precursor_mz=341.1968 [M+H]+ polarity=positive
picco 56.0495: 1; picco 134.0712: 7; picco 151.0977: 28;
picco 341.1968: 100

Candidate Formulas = C19H24N4O2 (-1.2 ppm), C16H33FO2S2 (-3.2 ppm), C16H30F2O3S (+3.4 ppm); 19 CHNOPSFCl formulas within 5 ppm
Formula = C19H24N4O2
Fragments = 151.0977 C7H11N4+; 134.0712 C7H8N3+
Rdbe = 10
Smiles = CCCOc1ccc(CCC(=O)N2CC(Nc3ncccn3)C2)cc1
Instrument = Orbitrap ID-X
Collision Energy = 20% (normalized)
